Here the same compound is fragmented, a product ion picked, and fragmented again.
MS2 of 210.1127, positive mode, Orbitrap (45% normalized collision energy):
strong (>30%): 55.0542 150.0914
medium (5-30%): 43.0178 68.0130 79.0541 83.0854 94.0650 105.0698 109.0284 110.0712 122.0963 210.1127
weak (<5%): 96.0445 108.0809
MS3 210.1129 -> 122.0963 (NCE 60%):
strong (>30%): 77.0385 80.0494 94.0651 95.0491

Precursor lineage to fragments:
C11H16NO3+ -(C3H4O3)-> C8H12N+
Q: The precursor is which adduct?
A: [M+H]+
Q: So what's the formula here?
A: C11H15NO3
Q: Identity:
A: 3-cyclohexyl-5-methyl-1,2-oxazole-4-carboxylic acid
Q: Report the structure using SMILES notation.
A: Cc1onc(C2CCCCC2)c1C(=O)O
